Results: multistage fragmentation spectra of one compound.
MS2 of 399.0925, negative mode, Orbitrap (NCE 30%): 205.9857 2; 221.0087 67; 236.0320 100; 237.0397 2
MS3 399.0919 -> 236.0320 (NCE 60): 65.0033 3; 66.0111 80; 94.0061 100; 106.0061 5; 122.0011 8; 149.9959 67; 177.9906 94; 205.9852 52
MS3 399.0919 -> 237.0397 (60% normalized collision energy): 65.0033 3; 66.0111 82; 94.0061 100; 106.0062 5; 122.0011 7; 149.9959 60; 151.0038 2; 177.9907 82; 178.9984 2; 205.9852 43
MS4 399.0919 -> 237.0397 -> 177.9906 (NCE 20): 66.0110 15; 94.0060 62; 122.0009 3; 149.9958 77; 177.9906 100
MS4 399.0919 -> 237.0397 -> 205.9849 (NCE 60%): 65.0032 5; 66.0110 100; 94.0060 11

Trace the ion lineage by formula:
C17H19O11- -(C6H11O5)-> C11H8O6-
C17H19O11- -(C6H10O5)-> C11H9O6- -(C2H7)-> C9H2O6-
1. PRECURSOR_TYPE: [M-H]-
2. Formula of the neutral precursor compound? C17H20O11
3. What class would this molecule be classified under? Coumarins and derivatives / Coumarin glycosides
4. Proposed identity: 5-Hydroxyisofraxidin 7-beta-D-Glucoside
5. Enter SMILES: COc1c(OC2OC(CO)C(O)C(O)C2O)c(OC)c2oc(=O)ccc2c1O
